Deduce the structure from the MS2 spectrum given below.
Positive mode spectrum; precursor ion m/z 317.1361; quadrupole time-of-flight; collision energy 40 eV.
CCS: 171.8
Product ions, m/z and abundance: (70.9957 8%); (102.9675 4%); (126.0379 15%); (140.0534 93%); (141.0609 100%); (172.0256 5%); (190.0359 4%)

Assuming [M+H]+, subtracting the adduct gives 317.1361 - 1.0073 = 316.1288 Da for the neutral.
Tolerance 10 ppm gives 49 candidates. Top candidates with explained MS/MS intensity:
C12H18F2N6S +2.1 ppm, 96%
C14H24N2O2S2 +2.9 ppm, 100%
C12H21N4O4P -3.9 ppm, 97%
C10H20F3N4O2P +3.9 ppm, 100%
Rather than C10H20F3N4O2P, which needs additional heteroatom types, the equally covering C14H24N2O2S2 is selected (+2.9 ppm, RDBE 4).
Fragments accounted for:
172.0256 C7H10NS2+, loss of C7H15NO2
141.0609 C7H11NS+, loss of C7H14NO2S
140.0534 C7H10NS+, loss of C7H15NO2S
126.0379 C6H8NS+, loss of C8H17NO2S
70.9957 C3H3S+, loss of C11H22N2O2S
Fragment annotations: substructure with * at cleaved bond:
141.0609 *Cc1csc(C(C)C)n1
140.0534 *Cc1csc(C(C)C)n1
126.0379 *c1csc(C(C)C)n1
This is N-(2-methylpropyl)-2-{[2-(propan-2-yl)-1,3-thiazol-4-yl]methanesulfinyl}propanamide (C14H24N2O2S2): CC(C)CNC(=O)C(C)S(=O)Cc1csc(C(C)C)n1
